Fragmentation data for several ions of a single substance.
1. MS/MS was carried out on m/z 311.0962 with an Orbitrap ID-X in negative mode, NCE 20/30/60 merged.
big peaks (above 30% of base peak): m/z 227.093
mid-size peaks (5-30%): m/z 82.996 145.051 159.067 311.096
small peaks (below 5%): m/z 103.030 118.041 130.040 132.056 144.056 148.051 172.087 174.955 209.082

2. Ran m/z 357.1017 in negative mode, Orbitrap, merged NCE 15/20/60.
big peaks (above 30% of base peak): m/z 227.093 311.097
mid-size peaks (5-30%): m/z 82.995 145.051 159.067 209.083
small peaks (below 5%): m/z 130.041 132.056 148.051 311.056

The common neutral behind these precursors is 312.1035 from 311.0962 as [M-H]-; 312.1035 from 357.1017 as [M+HCOO]-.
Give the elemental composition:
C16H16N4OS
What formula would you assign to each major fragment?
from the [M-H]- precursor, 227.093 C12H11N4O-; 159.067 C8H7N4-; 145.051 C7H5N4-; 132.056 C7H6N3-; 82.996 C4H3S-
Q: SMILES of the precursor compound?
OC(CNc1ncnc2ncccc12)(c1cccs1)C1CC1
